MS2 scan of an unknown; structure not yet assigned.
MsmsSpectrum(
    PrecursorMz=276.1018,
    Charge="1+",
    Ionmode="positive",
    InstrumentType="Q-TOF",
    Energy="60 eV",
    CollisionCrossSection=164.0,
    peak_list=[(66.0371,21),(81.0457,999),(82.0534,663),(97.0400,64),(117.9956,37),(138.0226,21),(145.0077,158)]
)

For [M+H]+ the neutral molecule weighs 276.1018 - 1.0073 = 275.0945.
The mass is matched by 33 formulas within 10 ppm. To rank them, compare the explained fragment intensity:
C10H17N3O4S +2.0 ppm, 100%
C9H15FN5O2P -0.8 ppm, 99%
C8H11F2N7O2 +1.1 ppm, 99%
C11H10FN7O +5.2 ppm, 97%
C8H14FN7OS -7.0 ppm, 92%
Spectrum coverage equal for C10H17N3O4S and C8H11F2N7O2. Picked C10H17N3O4S, +2.0 ppm, RDBE 4.
Assign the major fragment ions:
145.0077 C4H5N2O2S+, loss of C6H13NO2
117.9956 C3H4NO2S+, loss of C7H14N2O2
82.0534 C4H6N2+, loss of C6H12NO4S
81.0457 C4H5N2+, loss of C6H13NO4S
Which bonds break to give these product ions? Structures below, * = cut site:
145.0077 *S(=O)(=O)c1cnn(C)c1
117.9956 *C(C)N(C)S(*)(=O)=O
82.0534 *c1cnn(C)c1
81.0457 *c1cnn(C)c1
Record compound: ethyl 2-(N-methyl-1-methyl-1H-pyrazole-4-sulfonamido)propanoate [C10H17N3O4S] C(C)(C(=O)OCC)N(C)S(=O)(=O)c1cnn(C)c1
